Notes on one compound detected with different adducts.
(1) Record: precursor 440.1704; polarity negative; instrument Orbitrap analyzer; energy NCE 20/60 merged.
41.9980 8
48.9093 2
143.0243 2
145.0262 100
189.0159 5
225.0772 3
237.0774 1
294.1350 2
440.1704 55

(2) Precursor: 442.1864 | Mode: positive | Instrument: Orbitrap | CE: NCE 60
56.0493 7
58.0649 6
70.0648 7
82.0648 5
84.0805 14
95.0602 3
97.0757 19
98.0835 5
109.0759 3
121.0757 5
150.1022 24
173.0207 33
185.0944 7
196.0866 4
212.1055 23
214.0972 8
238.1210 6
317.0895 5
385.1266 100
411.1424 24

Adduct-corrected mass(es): 441.1777 from 440.1704 as [M-H]-, 441.1791 from 442.1864 as [M+H]+.
formula	C23H22F3N5O
fragments	from the [M-H]- precursor, 225.0772 C12H9N4O-, 41.9980 CNO-
smiles	CN1CCN(c2ccc(-c3cccc(NC(=O)c4ccc(C(F)(F)F)cc4)c3)nn2)CC1
